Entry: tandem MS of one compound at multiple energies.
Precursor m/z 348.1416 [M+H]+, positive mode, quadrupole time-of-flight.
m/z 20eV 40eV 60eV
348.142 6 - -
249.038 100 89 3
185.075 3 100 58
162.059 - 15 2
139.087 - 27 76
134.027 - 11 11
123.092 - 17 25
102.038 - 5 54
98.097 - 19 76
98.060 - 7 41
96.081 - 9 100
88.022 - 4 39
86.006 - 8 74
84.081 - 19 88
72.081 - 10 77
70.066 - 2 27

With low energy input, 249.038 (C8H13N2O3S2+) is the prominent product ion; with high energy input, 96.081 (C6H10N+) is.
FORMULA: C14H25N3O3S2
SMILES: CC1CCCN(S(=O)(=O)N2CSCC2C(=O)N2CCCC2)C1
NAME: 3-methyl-1-{[4-(pyrrolidine-1-carbonyl)-1,3-thiazolidin-3-yl]sulfonyl}piperidine
